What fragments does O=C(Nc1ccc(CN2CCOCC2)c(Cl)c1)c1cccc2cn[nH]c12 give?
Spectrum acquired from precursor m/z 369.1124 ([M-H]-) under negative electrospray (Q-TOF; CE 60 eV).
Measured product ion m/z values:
283.052:54 246.067:8[C15H8N3O-] 231.058:2 117.046:100[C7H5N2-] 116.037:46[C7H4N2-] 90.035:3[C6H4N-]
CCS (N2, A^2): 194.8
